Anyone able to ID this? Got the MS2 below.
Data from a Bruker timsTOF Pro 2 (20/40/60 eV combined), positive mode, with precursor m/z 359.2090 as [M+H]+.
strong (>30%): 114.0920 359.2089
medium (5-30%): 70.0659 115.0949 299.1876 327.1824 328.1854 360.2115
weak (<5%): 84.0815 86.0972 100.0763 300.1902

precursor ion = C19H27N4O3+
formula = C19H26N4O3
smiles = COC(C)(C(=O)Nc1cnn(CCN2CCOCC2)c1)c1ccccc1
